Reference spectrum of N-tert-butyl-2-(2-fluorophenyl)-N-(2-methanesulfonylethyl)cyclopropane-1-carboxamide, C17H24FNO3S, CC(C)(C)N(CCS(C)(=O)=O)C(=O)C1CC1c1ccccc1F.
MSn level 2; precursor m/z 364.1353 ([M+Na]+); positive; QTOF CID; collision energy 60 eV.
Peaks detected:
109.045	15	C7H6F+
115.055	39	C9H7+
125.040	2
133.045	23	C9H6F+
135.061	100	C9H8F+
145.045	77
163.057	40
173.052	10
206.097	28
